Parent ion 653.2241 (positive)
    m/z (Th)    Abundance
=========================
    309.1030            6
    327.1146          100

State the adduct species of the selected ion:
[2M+H]+
Molecule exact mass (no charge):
326.1078
Which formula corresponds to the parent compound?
C15H16F2N2O4
Precursor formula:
C30H33F4N4O8+
Annotate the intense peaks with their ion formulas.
327.1146 C15H17F2N2O4+
Which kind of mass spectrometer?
Bruker timsTOF Pro 2
Energy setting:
20 eV
CCS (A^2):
238.6
